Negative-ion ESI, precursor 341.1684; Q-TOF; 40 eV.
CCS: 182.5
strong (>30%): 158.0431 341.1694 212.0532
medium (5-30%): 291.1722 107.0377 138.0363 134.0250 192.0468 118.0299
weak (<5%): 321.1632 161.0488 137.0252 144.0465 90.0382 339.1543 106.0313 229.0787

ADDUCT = [M-H]-
FORMULA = C17H24F2N2O3
GROUPS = amide; alcohol; tertiary amine; benzene ring; piperidine
SMILES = C1(CCO)CCCN(C(C)C(=O)Nc2ccc(OC(F)F)cc2)C1
